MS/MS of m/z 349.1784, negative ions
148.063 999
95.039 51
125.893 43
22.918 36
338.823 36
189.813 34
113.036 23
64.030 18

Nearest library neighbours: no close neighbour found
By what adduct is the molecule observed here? [M-H]-
Formula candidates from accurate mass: C19H22N6O (+0.5 ppm), C13H24F2N6O3 (-6.1 ppm), C13H26F4N2O4 (+8.0 ppm), C16H32ClN2O2P (-9.5 ppm), C17H29F2O3P (+9.8 ppm); 45 CHNOPSFCl formulas within 10 ppm
Anyone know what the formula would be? C19H22N6O
Precursor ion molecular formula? C19H21N6O-
MS2 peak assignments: 148.063 C6H6N5-; 95.039 C5H5NO-
Write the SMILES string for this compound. Cn1ncc2c(NCc3cccc(NC(=O)C4CCCC4)c3)ncnc21
Instrument: Bruker timsTOF Pro 2
Which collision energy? 60 eV
CCS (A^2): 202.8
